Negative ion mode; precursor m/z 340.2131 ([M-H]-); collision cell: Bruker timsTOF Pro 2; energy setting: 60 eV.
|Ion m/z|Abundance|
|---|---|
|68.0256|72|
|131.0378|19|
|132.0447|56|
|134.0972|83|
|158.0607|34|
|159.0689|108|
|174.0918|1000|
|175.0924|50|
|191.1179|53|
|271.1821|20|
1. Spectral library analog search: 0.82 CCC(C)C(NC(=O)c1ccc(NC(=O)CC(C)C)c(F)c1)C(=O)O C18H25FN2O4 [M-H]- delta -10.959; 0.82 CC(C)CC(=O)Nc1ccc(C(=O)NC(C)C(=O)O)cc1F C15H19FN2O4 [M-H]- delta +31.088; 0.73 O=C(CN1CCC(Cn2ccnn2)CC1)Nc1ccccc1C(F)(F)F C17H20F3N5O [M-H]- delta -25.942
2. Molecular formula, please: C19H27N5O
3. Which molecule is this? N-[2-(propan-2-yl)phenyl]-2-{4-[(1H-1,2,3-triazol-1-yl)methyl]piperidin-1-yl}acetamide
4. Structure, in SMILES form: CC(C)c1ccccc1NC(=O)CN1CCC(Cn2ccnn2)CC1
